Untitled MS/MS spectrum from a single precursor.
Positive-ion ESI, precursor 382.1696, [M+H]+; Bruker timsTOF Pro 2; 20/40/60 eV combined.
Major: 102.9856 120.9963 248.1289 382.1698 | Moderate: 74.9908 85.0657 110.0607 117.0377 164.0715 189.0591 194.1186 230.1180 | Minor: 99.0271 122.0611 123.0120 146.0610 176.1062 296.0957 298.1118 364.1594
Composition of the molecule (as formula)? C19H27NO5S
What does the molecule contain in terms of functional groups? amide; benzene ring
Q: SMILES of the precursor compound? O=C(CCS(=O)(=O)C1CCCC1)Nc1cccc(OCC2CCCO2)c1
